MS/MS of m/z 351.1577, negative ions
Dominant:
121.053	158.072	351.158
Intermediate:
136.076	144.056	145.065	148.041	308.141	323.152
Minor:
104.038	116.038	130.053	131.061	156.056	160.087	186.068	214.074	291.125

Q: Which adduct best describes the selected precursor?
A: [M-H]-
Q: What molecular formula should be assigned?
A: C18H20N6O2
Q: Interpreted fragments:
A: 214.074 C10H8N5O-; 148.041 C8H6NO2-; 144.056 C8H6N3-; 136.076 C8H10NO-; 131.061 C8H7N2-
Q: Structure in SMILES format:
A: COc1ccc(C)cc1NC(=O)CNc1cccc(-n2nnnc2C)c1
Q: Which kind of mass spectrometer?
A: Bruker timsTOF Pro 2
Q: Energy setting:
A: stepped 20/40/60 eV
Q: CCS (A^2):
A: 192.8
